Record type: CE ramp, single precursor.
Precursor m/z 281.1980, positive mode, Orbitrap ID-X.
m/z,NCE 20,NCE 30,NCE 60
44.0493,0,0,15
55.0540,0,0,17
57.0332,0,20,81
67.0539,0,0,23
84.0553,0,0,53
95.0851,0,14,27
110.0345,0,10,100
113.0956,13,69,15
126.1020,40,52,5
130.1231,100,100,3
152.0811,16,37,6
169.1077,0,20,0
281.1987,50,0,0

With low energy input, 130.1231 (C7H16NO+) is the prominent product ion; with high energy input, 110.0345 (C4H4N3O+) is.
ADDUCT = [M+H]+
FORMULA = C14H24N4O2
SMILES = CC(NC(=O)Nc1ccn(C(C)C)n1)C1CCCCO1
